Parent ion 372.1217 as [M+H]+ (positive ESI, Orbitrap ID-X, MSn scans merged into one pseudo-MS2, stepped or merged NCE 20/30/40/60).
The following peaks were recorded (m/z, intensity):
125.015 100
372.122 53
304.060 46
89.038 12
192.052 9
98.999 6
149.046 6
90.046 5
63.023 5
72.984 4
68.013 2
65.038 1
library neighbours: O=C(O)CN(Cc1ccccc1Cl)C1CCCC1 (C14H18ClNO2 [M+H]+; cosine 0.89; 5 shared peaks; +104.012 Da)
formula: C18H18ClN5O2
fragments: 304.060 C13H11ClN5O2+; 192.052 C7H6N5O2+; 149.046 C6H5N4O+; 125.015 C7H6Cl+; 90.046 C7H6+; 89.038 C7H5+
smiles: O=c1[nH]c2nc(NCc3ccccc3Cl)ncc2c(=O)n1C1CCCC1
